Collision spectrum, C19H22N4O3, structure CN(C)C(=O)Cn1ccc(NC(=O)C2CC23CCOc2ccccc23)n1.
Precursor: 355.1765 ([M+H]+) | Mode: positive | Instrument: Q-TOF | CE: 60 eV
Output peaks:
DOMINANT [above 30% of base peak] | 91.0550 [C7H7+] 96.0564 [C4H6N3+] 115.0550 [C9H7+] 141.0707 [C11H9+] 144.0577 [C8H6N3+]
INTERMEDIATE [5-30%] | 69.0450 [C3H5N2+] 117.0702 [C9H9+] 122.0352 [C5H4N3O+] 127.0549 [C10H7+] 128.0627 [C10H8+] 129.0703 [C10H9+] 131.0502 [C9H7O+] 131.0864 [C10H11+] 156.0811 [C11H10N+] 157.0655 [C11H9O+] 159.0814 [C11H11O+] 168.0577 169.0651 [C12H9O+] 184.0758 [C12H10NO+] 187.0753 [C12H11O2+]
Ion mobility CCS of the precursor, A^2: 184.4
